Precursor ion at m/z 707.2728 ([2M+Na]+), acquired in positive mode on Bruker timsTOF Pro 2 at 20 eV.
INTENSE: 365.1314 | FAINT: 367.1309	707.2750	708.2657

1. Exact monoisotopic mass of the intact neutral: 342.1416
2. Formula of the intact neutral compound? C14H17F3N6O
